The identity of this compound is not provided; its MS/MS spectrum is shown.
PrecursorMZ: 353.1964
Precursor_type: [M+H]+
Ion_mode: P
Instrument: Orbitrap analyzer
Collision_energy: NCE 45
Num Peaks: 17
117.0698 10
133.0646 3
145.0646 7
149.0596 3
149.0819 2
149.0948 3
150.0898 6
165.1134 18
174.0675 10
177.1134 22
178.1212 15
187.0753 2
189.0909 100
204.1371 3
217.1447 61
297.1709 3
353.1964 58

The [M+H]+ assignment implies a neutral mass of 353.1964 - 1.0073 = 352.1891 Da.
A 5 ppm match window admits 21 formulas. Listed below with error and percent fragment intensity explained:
C10H22F2N10O2 -1.1 ppm, 83%
C20H24N4O2 -2.3 ppm, 100%
C13H24N10S -4.2 ppm, 95%
m/z 145.0646 cannot arise from C13H24N10S, but from C20H24N4O2 it is readily C10H9O+.
With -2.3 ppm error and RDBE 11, C20H24N4O2 fits the fragments better than the alternatives.
Given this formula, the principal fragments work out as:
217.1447 C12H17N4+, loss of C8H8O2
189.0909 C12H13O2+, loss of C8H12N4
178.1212 C9H14N4+, loss of C11H11O2
177.1134 C9H13N4+, loss of C11H12O2
174.0675 C11H10O2+, loss of C9H15N4
165.1134 C8H13N4+, loss of C12H12O2
150.0898 C7H10N4+, loss of C13H15O2
145.0646 C10H9O+, loss of C10H16N4O
117.0698 C9H9+, loss of C11H16N4O2
Substructures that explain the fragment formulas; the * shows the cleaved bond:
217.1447 *C1CCCN1c1cc(N2CCCC2)ncn1
189.0909 *CCCC(*)c1ccc2c(c1)OCCO2
178.1212 *CN(*)c1cc(N2CCCC2)ncn1
177.1134 *CN(*)c1cc(N2CCCC2)ncn1
Formula C20H24N4O2 - structure c1nc(N2CCCC2)cc(N2CCCC2c2ccc3c(c2)OCCO3)n1.
